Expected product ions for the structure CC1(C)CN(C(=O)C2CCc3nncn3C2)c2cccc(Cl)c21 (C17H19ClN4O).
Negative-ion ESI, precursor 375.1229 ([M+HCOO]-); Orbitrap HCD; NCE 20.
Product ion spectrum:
# ProductMz|relative abundance %
44.998|100
148.051|8
180.058|14
